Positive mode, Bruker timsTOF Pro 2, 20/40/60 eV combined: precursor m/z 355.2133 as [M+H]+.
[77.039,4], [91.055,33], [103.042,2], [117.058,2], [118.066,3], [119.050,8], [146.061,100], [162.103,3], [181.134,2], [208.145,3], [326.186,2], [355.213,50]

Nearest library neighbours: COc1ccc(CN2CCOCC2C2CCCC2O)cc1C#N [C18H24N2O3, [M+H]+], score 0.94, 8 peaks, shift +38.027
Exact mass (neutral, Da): 354.2056
Possible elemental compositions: C11H28FN8O2P (+1.0 ppm), C20H26N4O2 (+1.3 ppm), C15H26F4N4O (+4.9 ppm); 39 CHNOPSFCl formulas within 10 ppm
What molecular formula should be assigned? C20H26N4O2
Key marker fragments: 91.055 = benzyl/tropylium, 77.039 = phenyl
Number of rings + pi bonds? 10
Compound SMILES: CCOCC1CN(Cc2ccc(OC)c(C#N)c2)CC1c1cnn(C)c1
